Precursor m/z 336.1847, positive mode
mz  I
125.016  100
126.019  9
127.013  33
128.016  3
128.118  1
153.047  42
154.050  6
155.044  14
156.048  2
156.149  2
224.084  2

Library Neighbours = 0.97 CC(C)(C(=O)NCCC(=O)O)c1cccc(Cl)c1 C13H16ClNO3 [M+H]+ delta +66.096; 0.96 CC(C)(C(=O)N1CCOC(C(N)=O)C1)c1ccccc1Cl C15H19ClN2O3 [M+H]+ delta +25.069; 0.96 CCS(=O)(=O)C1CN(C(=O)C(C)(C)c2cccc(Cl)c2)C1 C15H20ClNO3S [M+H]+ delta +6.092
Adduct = [M+H]+
Formula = C18H26ClN3O
Precursor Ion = C18H27ClN3O+
Fragments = 153.047 C9H10Cl+; 125.016 C7H6Cl+
Groups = amide, secondary amine, tertiary amine, benzene ring, piperazine, pyrrolidine, aryl chloride
Smiles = CC(C)(C(=O)N1CCN(C2CCNC2)CC1)c1ccccc1Cl
Instrument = Bruker timsTOF Pro 2
Collision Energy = 40 eV
Ccs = 178.0
